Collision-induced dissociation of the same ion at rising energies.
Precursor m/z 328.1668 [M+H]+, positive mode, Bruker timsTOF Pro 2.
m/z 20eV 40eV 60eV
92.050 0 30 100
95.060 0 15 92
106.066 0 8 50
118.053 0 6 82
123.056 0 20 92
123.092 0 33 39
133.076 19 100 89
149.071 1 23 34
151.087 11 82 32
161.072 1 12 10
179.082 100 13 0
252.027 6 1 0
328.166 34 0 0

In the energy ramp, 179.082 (C9H11N2O2+) starts as the base peak and 92.050 (C6H6N+) ends as it.
Fragments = 179.082 C9H11N2O2+; 161.072 C9H9N2O+; 151.087 C8H11N2O+; 149.071 C8H9N2O+; 133.076 C8H9N2+; 123.092 C7H11N2+; 123.056 C6H7N2O+; 118.053 C7H6N2+
Formula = C18H21N3O3
Name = 5-methoxy-1-[1-methyl-3-(oxolan-3-yl)-1H-pyrazole-4-carbonyl]-2,3-dihydro-1H-indole
Smiles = COc1ccc2c(c1)CCN2C(=O)c1cn(C)nc1C1CCOC1
